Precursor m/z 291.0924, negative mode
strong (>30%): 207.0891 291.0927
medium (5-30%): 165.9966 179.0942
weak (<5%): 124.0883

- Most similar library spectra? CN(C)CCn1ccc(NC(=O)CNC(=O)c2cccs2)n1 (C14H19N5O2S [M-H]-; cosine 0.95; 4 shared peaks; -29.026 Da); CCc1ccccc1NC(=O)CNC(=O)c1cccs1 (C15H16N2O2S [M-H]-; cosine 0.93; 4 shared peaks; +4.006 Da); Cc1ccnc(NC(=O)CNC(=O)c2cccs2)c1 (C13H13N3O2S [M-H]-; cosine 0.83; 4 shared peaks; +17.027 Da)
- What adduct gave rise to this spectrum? [M-H]-
- Which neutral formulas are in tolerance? C7H15F3N4O5 (+0.8 ppm), C13H16N4O2S (+1.0 ppm), C10H14F6N2O (-4.6 ppm), C7H19Cl2FN6O (+5.3 ppm); 39 CHNOPSFCl formulas within 10 ppm
- Suggest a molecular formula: C13H16N4O2S
- Which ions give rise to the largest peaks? 207.0891 C9H11N4O2-, 179.0942 C8H11N4O-, 165.9966 C7H4NO2S-, 124.0883 C6H10N3-
- What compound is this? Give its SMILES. CC(C)n1nccc1NC(=O)CNC(=O)c1cccs1
- Instrument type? Bruker timsTOF Pro 2
- Energy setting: 20 eV
- Collision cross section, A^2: 170.9
